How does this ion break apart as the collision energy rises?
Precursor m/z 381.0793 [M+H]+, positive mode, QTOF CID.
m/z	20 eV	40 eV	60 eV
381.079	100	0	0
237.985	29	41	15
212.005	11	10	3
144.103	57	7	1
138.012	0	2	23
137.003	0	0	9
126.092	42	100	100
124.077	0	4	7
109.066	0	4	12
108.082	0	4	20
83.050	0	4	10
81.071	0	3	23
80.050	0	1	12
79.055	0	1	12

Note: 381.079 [C16H18ClN4O3S+] is the top peak at low CE, replaced by 126.092 [C7H12NO+] once the energy is high.
{"fragments": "237.985 C9H5ClN3OS+, 212.005 C8H7ClN3S+, 144.103 C7H14NO2+, 126.092 C7H12NO+, 109.066 C7H9O+, 108.082 C7H10N+, 81.071 C6H9+, 80.050 C5H6N+", "formula": "C16H17ClN4O3S", "name": "2-(1-{[5-(3-chlorophenyl)-1,3,4-thiadiazol-2-yl]carbamoyl}piperidin-3-yl)acetic acid", "smiles": "c1(-c2nnc(NC(=O)N3CCCC(CC(=O)O)C3)s2)cccc(Cl)c1"}
